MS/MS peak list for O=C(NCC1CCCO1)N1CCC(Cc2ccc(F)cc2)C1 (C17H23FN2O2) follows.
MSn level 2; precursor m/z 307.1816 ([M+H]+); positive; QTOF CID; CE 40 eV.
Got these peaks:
strong (>30%): 109.046 135.061 163.093
medium (5-30%): 123.061 148.069 161.077 178.104 180.119 206.098
weak (<5%): 133.046 146.053
CCS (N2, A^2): 175.2
